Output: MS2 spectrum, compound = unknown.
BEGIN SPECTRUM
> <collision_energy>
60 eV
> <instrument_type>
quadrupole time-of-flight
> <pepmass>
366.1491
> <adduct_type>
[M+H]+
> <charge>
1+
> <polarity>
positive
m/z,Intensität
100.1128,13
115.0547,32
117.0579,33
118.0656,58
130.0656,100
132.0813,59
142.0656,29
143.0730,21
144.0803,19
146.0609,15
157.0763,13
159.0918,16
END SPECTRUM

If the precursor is [M+H]+, then M = 366.1491 - 1.0073 = 365.1418 Da.
Within 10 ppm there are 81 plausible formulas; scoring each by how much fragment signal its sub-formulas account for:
C18H19N7S -1.2 ppm, 100%
C15H17F2N7O2 +1.8 ppm, 100%
C19H25Cl2N3 -2.0 ppm, 100%
C17H23N3O4S +2.5 ppm, 100%
C20H20ClN5 +3.0 ppm, 100%
Fragments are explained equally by C17H23N3O4S and C18H19N7S; identified formula C17H23N3O4S (+2.5 ppm, RDBE 8).
Annotated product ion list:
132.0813 C9H10N+, loss of C8H14N2O4S
130.0656 C9H8N+, loss of C8H16N2O4S; indolylmethyl (quinolinium)
118.0656 C8H8N+, loss of C9H16N2O4S
117.0579 C8H7N+, loss of C9H17N2O4S
115.0547 C9H7+, loss of C8H17N3O4S
Structure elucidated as CC1CCN(S(=O)(=O)NC(Cc2c[nH]c3ccccc23)C(=O)O)CC1; its formula is C17H23N3O4S.
